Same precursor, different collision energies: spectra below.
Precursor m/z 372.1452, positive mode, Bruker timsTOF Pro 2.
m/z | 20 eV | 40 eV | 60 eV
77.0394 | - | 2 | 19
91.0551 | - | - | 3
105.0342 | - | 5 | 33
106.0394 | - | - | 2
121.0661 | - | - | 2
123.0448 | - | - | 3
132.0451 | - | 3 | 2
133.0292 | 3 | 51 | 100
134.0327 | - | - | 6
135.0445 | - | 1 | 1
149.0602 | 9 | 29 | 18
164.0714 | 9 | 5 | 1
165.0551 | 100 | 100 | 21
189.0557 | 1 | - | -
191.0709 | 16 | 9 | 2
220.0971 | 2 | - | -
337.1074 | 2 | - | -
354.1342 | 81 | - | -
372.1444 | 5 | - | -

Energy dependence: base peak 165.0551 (C9H9O3+) at low CE -> 133.0292 (C8H5O2+) at high CE.
{"adduct": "[M+H]+", "formula": "C20H21NO6", "smiles": "COc1ccc(CNC(=O)CCc2ccc3c(c2)OCCO3)cc1C(=O)O"}
